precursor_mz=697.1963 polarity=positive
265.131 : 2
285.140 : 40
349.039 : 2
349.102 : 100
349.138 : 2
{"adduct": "[2M+H]+", "neutral_mass": "348.0944", "formula": "C17H17FN2O3S", "smiles": "c12ccccc1CC(=O)N2CCNS(=O)(=O)Cc1ccc(F)cc1", "name": "1-(4-fluorophenyl)-N-[2-(2-oxo-2,3-dihydro-1H-indol-1-yl)ethyl]methanesulfonamide", "instrument": "Bruker timsTOF Pro 2", "collision_energy": "20 eV", "ccs": "236.8"}
